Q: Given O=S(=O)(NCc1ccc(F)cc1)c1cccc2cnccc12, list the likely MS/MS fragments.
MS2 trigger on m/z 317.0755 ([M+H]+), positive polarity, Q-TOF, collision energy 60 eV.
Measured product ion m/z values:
77.040: 44
83.030: 124
91.055: 63 "C7H7+"
102.047: 159
103.054: 82
109.045: 553 "C7H6F+"
117.058: 289
118.065: 143
128.050: 134
129.058: 1000
144.069: 35
146.061: 204
Collision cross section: 167.0
